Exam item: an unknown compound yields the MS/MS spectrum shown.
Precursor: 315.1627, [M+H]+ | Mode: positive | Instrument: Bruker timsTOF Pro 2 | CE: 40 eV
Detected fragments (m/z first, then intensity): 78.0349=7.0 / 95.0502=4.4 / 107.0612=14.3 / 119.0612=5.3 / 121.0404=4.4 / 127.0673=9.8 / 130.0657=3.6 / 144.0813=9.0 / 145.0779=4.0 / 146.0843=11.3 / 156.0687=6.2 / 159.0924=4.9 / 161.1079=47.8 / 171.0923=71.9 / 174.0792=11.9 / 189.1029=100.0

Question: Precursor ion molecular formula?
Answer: C17H20FN4O+
Question: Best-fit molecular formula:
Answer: C17H19FN4O
Question: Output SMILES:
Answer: CC1CN(c2ccccn2)CC1C(=O)N(C)c1ncccc1F
